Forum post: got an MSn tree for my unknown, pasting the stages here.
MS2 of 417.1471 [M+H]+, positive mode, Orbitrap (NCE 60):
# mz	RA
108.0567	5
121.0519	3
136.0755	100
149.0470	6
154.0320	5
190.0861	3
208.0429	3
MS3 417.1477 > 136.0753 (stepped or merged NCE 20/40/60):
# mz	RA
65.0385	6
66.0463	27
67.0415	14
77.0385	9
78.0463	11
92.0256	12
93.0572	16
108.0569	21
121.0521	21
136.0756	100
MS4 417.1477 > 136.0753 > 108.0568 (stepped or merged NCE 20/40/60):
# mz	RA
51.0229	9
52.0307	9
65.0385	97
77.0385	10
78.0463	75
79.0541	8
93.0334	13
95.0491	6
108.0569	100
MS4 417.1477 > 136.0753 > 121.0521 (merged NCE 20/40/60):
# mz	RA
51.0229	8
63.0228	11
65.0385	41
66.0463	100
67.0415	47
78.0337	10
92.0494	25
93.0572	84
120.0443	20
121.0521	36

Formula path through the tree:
C21H25N2O5S+ -(C13H15NO4S)-> C8H10NO+ -(CH2N)-> C7H8O+
C21H25N2O5S+ -(C13H15NO4S)-> C8H10NO+ -(CH3)-> C7H7NO+
Q: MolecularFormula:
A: C21H24N2O5S
Q: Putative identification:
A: ethyl 5-ethyl-2-({[1-(4-methoxyphenyl)-5-oxopyrrolidin-3-yl]carbonyl}amino)thiophene-3-carboxylate
Q: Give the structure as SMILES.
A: CCOC(=O)c1cc(CC)sc1NC(=O)C1CC(=O)N(c2ccc(OC)cc2)C1
